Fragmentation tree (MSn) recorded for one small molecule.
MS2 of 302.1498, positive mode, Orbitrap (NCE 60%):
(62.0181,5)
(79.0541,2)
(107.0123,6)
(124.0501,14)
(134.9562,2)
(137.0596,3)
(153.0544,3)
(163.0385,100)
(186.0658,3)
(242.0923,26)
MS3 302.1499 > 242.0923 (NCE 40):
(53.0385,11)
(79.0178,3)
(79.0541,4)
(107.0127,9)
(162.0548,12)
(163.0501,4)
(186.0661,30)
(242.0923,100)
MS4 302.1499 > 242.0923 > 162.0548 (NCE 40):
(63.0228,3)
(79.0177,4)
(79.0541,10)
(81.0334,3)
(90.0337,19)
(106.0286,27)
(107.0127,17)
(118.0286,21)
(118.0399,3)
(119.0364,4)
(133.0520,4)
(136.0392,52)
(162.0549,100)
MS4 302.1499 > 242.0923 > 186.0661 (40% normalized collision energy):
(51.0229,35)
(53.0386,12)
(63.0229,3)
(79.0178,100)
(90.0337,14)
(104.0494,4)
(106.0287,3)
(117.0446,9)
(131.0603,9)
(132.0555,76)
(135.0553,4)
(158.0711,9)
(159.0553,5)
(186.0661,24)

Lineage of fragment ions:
C16H20N3O3+ -(C3H8O)-> C13H12N3O2+ -(C4H4N2)-> C9H8NO2+
C16H20N3O3+ -(C3H8O)-> C13H12N3O2+ -(C3H4O)-> C10H8N3O+
ADDUCT: [M+H]+
FORMULA: C16H19N3O3
SMILES: Cc1cc(NC(=O)c2ccc3c(c2)OCCO3)n(C(C)C)n1
